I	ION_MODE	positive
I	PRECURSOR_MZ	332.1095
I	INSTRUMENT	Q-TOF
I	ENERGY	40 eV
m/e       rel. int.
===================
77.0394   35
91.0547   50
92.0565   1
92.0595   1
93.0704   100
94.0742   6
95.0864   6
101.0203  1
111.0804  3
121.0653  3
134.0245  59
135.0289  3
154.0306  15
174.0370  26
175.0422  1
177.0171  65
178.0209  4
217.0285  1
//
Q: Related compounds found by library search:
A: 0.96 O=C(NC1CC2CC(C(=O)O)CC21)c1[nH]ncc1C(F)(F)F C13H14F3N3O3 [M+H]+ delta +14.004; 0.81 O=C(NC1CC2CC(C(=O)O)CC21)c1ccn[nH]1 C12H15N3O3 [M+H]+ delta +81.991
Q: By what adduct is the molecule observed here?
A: [M+H]+
Q: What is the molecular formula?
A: C15H16F3NO4
Q: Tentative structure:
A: C(=O)(NC1CC2CC(C(=O)O)CC21)c1c(C(F)(F)F)coc1C
